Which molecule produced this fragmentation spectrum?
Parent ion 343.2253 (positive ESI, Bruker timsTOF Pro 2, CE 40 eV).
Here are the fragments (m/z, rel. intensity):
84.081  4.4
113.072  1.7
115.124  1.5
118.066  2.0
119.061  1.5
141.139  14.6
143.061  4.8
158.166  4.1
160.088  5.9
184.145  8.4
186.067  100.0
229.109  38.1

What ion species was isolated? [M+H]+
Which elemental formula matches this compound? C18H26N6O
What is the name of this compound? 1-[2-(4-ethylpiperazin-1-yl)ethyl]-3-(1-phenyl-1H-pyrazol-3-yl)urea
Report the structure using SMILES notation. CCN1CCN(CCNC(=O)Nc2ccn(-c3ccccc3)n2)CC1
